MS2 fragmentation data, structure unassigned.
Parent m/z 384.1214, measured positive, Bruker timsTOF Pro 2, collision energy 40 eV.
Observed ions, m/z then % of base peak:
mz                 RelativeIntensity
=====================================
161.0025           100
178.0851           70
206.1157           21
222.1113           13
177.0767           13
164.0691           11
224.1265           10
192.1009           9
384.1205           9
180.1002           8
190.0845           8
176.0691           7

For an [M+H]+ ion, the uncharged species has mass 384.1214 - 1.0073 = 383.1141 Da.
Elemental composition C14H20F3N3O4S (+3.8 ppm, RDBE 5), picked from 133 formulas within 10 ppm.
Observed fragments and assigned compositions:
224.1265 C10H17F3NO+, loss of C4H4N2O3S
206.1157 C10H15F3N+, loss of C4H6N2O4S
190.0845 C9H11F3N+, loss of C5H10N2O4S
180.1002 C8H13F3N+, loss of C6H8N2O4S
176.0691 C8H9F3N+, loss of C6H12N2O4S
164.0691 C7H9F3N+, loss of C7H12N2O4S
Structure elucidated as Cc1onc(N)c1S(=O)(=O)N1CCC(C(F)(F)F)C2(CCOCC2)C1; its formula is C14H20F3N3O4S.
